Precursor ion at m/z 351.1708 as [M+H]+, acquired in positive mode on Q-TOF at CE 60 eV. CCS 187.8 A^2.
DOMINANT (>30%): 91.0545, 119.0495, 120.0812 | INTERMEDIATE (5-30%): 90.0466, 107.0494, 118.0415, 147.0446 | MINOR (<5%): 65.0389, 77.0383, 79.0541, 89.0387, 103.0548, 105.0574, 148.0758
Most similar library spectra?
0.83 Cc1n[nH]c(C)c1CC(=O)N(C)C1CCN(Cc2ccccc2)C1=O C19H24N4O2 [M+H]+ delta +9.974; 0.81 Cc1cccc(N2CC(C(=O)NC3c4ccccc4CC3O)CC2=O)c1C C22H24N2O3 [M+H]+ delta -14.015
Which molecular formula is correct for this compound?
C21H22N2O3
Give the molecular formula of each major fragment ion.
147.0446 C9H7O2+; 120.0812 C8H10N+; 119.0495 C8H7O+; 118.0415 C8H6O+; 107.0494 C7H7O+; 91.0545 C7H7+; 90.0466 C7H6+; 89.0387 C7H5+
How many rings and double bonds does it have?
12
Q: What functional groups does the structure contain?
amide, benzene ring
Resolved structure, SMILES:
CNC(=O)c1ccc(CN(C(=O)c2ccc3c(c2)COC3)C2CC2)cc1
